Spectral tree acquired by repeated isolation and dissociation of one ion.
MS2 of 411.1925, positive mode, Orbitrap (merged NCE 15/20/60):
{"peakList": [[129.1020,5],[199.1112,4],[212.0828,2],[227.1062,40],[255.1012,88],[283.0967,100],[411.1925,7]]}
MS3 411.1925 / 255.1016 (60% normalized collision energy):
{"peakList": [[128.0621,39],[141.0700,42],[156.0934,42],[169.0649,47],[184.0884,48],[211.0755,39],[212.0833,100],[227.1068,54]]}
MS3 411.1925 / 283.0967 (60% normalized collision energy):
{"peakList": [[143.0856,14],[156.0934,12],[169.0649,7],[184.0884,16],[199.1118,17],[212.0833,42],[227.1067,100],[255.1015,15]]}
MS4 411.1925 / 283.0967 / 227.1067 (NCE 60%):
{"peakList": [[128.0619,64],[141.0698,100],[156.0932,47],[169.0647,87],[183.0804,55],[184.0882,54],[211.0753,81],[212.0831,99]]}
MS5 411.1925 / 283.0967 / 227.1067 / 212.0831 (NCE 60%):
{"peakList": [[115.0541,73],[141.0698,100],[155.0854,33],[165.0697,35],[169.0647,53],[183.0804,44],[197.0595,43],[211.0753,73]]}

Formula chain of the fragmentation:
C23H27N2O5+, minus C7H12N2O2 gives C16H15O3+
C23H27N2O5+, minus C6H12N2O gives C17H15O4+, minus C2O2 gives C15H15O2+, minus CH3 gives C14H12O2+
Question: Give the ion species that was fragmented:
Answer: [M+H]+
Question: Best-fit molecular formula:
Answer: C23H26N2O5
Question: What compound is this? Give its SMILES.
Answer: Cc1oc2c(C)c3oc(=O)c(CC(=O)N4CCC(C(N)=O)CC4)c(C)c3cc2c1C
